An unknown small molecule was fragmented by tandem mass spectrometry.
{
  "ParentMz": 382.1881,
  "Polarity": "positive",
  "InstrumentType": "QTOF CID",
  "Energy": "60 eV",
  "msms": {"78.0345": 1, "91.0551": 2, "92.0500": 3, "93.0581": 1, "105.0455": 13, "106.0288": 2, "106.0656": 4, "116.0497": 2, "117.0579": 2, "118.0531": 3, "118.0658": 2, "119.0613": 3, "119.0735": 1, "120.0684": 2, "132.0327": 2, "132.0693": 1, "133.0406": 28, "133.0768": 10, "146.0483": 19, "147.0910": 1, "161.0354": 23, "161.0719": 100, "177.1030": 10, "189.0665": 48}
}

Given [M+H]+, one obtains M = 382.1881 - 1.0073 = 381.1808 Da.
How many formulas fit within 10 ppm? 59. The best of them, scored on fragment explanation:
C17H24FN5O4 -1.1 ppm, 100%
C20H23N5O3 +1.9 ppm, 100%
C18H28N3O4P -2.4 ppm, 100%
C19H28ClN3O3 -2.9 ppm, 100%
Tie-break: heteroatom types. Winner C20H23N5O3 (+1.9 ppm, RDBE 12); runner-up C17H24FN5O4 needs more element kinds.
Fragment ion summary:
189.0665 C10H9N2O2+, loss of C10H15N3O
161.0719 C9H9N2O+, loss of C11H15N3O2
161.0354 C8H5N2O2+, loss of C12H19N3O
133.0406 C7H5N2O+, loss of C13H19N3O2
105.0455 C6H5N2+, loss of C14H19N3O3
Give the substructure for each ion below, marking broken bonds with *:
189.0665 *C(=O)c1ccc2[nH]c(=O)n(CC)c2c1
161.0719 *c1ccc2[nH]c(=O)n(CC)c2c1
161.0354 *C(=O)c1ccc2[nH]c(=O)n(*)c2c1
105.0455 *NCc1cccc(*)n1
Compound: 3-ethyl-N-{[6-(morpholin-4-yl)pyridin-2-yl]methyl}-2-oxo-2,3-dihydro-1H-1,3-benzodiazole-5-carboxamide. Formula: C20H23N5O3. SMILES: c1cc2[nH]c(=O)n(CC)c2cc1C(=O)NCc1cccc(N2CCOCC2)n1.
